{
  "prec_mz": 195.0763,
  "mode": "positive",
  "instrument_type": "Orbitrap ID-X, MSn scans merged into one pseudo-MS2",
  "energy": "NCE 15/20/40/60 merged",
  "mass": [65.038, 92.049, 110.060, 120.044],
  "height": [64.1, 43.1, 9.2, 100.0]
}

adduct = [M+H]+
candidate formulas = C7H12F2N2S (+0.5 ppm), C9H10N2O3 (-0.6 ppm)
formula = C9H10N2O3
precursor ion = C9H11N2O3+
neutral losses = C2H5NO2 (glycine) to 120.044
rdbe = 6
np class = Amino acids and Peptides; Small peptides
smiles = Nc1ccc(C(=O)NCC(=O)O)cc1
name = 4-Aminohippuric acid
reported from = Daphnia magna
